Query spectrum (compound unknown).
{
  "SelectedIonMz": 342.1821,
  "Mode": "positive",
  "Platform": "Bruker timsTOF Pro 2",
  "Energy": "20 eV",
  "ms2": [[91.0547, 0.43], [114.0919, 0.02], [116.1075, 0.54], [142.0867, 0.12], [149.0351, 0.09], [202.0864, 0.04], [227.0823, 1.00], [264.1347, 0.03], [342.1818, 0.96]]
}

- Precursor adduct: [M+H]+
- Which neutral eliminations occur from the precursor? C6H6 (benzene) to 264.1347
- Elemental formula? C19H23N3O3
- Write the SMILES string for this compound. CC1CN(C(=O)Nc2ccnc(OCc3ccccc3)c2)CCCO1
